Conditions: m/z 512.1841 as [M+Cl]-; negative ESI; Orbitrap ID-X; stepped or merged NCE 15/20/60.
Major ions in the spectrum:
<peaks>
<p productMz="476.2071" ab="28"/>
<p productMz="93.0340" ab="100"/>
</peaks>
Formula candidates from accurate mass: C28H31NO6 (-0.9 ppm), C16H29ClF5N9 (-1.6 ppm), C23H40ClNO3S2 (+1.9 ppm); 95 CHNOPSFCl formulas within 5 ppm. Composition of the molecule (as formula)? C28H31NO6. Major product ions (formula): 476.2071 C28H30NO6-; 93.0340 C6H5O-. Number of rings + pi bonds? 14. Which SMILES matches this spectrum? COc1ccc(C2C(C(=O)OCCOc3ccccc3)=C(C)NC3=C2C(=O)CC(C)(C)C3)cc1O.
